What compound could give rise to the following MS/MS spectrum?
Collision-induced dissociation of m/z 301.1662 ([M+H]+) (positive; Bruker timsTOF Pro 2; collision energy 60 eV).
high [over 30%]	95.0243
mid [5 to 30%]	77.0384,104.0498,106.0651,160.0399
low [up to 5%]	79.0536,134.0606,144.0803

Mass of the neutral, [M+H]+ basis: 301.1662 - 1.0073 = 300.1589 Da
Of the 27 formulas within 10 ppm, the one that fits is C16H20N4O2 (+1.0 ppm, RDBE 9).
Breaking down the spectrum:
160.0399 C9H6NO2+, loss of C7H15N3
134.0606 C8H8NO+, loss of C8H13N3O
106.0651 C7H8N+, loss of C9H13N3O2
104.0498 C7H6N+, loss of C9H15N3O2
95.0243 C4H3N2O+, loss of C12H18N2O
77.0384 C6H5+, loss of C10H16N4O2; phenyl
Bond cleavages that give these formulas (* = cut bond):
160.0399 *C(=O)Nc1ccc(C)cc1C(*)=O
106.0651 *Nc1ccc(C)cc1*
104.0498 *Nc1ccc(C)cc1*
95.0243 *C(=O)c1ccnn1*
Verdict: CCCn1nccc1C(=O)Nc1ccc(C)cc1C(=O)NC (formula C16H20N4O2).
